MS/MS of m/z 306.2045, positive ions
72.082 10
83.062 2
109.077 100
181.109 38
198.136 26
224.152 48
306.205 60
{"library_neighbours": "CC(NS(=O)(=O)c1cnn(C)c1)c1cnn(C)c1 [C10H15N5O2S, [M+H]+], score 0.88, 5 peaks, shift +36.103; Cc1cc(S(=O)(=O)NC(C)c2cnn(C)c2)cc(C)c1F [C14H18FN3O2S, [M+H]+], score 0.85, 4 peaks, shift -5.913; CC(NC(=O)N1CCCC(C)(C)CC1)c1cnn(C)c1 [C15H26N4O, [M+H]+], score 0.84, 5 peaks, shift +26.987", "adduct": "[M+H]+", "neutral_mass": "305.1964", "formula": "C14H23N7O", "smiles": "CC(NC(=O)Nc1cnn(CCN(C)C)c1)c1cnn(C)c1", "instrument": "Bruker timsTOF Pro 2", "collision_energy": "20 eV", "ccs": "184.1"}
